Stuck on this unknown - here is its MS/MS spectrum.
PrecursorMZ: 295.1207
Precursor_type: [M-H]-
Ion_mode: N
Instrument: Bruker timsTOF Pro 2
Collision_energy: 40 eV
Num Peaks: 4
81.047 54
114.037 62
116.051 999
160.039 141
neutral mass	296.1273
precursor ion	C16H15N4O2-
fragments	160.039 C9H6NO2-, 116.051 C8H6N-, 114.037 C8H4N-, 81.047 C4H5N2-
formula	C16H16N4O2
rdbe	11
groups	ester, benzene ring, indole
smiles	Cc1nnc(COC(=O)c2cccc3cc[nH]c23)n1C1CC1
